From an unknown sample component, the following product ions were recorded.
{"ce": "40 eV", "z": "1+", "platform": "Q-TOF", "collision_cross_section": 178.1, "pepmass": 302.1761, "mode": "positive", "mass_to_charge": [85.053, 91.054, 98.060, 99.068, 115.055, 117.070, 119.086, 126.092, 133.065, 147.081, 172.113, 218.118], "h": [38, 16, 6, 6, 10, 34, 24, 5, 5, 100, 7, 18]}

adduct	[M+H]+
formula	C18H23NO3
smiles	O=C(COc1ccc2c(c1)CCC2)N1CCOCC12CCC2
